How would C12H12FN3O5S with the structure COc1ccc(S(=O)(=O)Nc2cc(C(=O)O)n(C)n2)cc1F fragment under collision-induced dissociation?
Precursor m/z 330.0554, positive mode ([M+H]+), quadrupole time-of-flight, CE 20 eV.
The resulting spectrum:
HIGH [above 30% of base peak]: m/z 140.0460	264.0786	330.0561
MID [5-30%]: m/z 141.0534	189.0022	204.0080
LOW [below 5%]: m/z 124.0511	220.0887
Ion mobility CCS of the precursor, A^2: 174.2
